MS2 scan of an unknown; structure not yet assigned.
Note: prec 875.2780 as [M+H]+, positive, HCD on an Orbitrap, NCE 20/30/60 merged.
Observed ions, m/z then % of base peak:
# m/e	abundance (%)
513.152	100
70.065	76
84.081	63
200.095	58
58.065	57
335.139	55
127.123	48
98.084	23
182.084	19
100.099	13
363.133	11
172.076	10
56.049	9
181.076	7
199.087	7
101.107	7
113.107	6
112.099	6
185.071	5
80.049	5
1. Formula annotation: C47H44ClFN6O6S
2. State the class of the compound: Phenylpropanoids and polyketides > Phenylpropanoic acids
3. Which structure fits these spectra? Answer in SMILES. COc1ccccc1-c1nccc(COc2ccccc2CC(Oc2ncnc3sc(-c4ccc(F)cc4)c(-c4ccc(OCCN5CCN(C)CC5)c(Cl)c4C)c23)C(=O)O)n1
